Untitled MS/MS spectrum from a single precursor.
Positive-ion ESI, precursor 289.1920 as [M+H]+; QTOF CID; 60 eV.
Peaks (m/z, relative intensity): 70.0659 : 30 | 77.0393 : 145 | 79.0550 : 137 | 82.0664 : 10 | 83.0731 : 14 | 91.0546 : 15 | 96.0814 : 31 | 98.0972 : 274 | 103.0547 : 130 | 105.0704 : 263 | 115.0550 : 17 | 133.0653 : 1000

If [M+H]+ is correct, the neutral compound is 289.1920 - 1.0073 = 288.1847 Da.
11 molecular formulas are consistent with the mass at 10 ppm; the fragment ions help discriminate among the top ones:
C17H24N2O2 +3.3 ppm, 100%
C12H25ClN6 +6.2 ppm, 72%
C12H22F2N6 -9.3 ppm, 93%
best_formula=C17H24N2O2 ppm_error=+3.3 rdbe=7
Reading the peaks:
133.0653 C9H9O+, loss of C8H16N2O
105.0704 C8H9+, loss of C9H16N2O2
103.0547 C8H7+, loss of C9H18N2O2
98.0972 C6H12N+, loss of C11H13NO2
96.0814 C6H10N+, loss of C11H15NO2
79.0550 C6H7+, loss of C11H18N2O2
77.0393 C6H5+, loss of C11H20N2O2; phenyl
70.0659 C4H8N+, loss of C13H17NO2
Product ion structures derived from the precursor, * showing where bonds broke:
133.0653 *Cc1ccc2c(c1)CCO2
98.0972 *C1CCN(C)CC1
96.0814 *C1CCN(C)CC1
Everything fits 2-(2,3-dihydro-1-benzofuran-5-yl)-N-methyl-N-(1-methylpiperidin-4-yl)acetamide, C17H24N2O2, SMILES CN1CCC(N(C)C(=O)Cc2ccc3c(c2)CCO3)CC1.
